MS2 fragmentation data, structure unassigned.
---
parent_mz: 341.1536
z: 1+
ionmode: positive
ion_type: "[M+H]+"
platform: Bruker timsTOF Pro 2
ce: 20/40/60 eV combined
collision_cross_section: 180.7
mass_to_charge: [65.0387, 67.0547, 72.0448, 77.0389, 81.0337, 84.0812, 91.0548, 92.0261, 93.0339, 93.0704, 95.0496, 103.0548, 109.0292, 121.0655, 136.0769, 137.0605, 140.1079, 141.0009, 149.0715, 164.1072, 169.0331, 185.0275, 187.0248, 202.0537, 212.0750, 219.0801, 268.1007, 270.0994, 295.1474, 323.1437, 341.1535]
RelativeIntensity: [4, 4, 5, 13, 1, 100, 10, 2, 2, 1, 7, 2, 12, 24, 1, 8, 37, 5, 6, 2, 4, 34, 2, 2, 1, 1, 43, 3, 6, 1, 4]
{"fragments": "268.1007 C13H18NO3S+, 185.0275 C8H9O3S+, 140.1079 C8H14NO+, 121.0655 C8H9O+, 84.0812 C5H10N+", "formula": "C16H24N2O4S", "smiles": "C1(NS(=O)(=O)c2ccc(OCC)cc2)(C(=O)NCC)CCCC1"}
